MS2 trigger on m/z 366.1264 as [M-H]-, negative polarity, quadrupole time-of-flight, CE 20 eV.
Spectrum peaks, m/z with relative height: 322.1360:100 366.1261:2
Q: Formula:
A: C20H18FN3O3
Q: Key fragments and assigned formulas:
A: 322.1360 C19H17FN3O-
Q: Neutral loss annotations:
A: CO2 (carbon dioxide) to 322.1360
Q: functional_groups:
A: carboxylic acid, amide, benzene ring, piperidine, imidazole, aryl fluoride
Q: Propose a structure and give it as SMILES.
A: O=C(c1cc(F)cc2[nH]cnc12)N1CCC(C(=O)O)(c2ccccc2)CC1
